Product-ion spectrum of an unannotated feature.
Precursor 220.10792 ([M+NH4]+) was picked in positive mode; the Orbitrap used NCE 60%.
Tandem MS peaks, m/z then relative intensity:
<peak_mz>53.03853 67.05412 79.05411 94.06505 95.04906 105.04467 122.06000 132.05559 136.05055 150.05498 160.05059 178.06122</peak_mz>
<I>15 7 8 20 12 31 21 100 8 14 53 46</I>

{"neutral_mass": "202.0742", "precursor_ion": "C11H14N3O2+", "formula": "C11H10N2O2", "rdbe": "8", "groups": "carboxylic acid; benzene ring", "name": "2,3-dimethylquinoxaline-6-carboxylic acid", "smiles": "Cc1nc2ccc(C(=O)O)cc2nc1C"}
